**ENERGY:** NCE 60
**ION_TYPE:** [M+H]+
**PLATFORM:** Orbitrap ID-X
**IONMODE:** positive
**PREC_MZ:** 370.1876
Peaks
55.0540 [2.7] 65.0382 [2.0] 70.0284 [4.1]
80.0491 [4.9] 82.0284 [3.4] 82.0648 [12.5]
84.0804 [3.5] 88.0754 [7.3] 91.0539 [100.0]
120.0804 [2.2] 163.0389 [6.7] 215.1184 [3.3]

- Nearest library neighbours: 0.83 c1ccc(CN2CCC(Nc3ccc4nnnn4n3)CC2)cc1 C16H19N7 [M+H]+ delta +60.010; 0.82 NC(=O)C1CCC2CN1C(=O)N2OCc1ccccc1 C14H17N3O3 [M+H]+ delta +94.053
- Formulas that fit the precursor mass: C19H23N5O3 (+0.6 ppm), C16H32FNO3S2 (-1.2 ppm), C11H27N7O5S (+2.4 ppm), C16H30ClF2N3S (-3.7 ppm); 26 CHNOPSFCl formulas within 5 ppm
- Composition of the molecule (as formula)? C19H23N5O3
- Major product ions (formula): 91.0539 C7H7+; 88.0754 C4H10NO+; 82.0648 C5H8N+; 80.0491 C5H6N+; 70.0284 C3H4NO+
- Any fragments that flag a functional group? 91.0539 = benzyl/tropylium
- Canonical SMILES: O=C1CC(Cn2cc(C(=O)N3CCOCC3)nn2)CN1Cc1ccccc1
- What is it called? 1-benzyl-4-{[4-(morpholine-4-carbonyl)-1H-1,2,3-triazol-1-yl]methyl}pyrrolidin-2-one
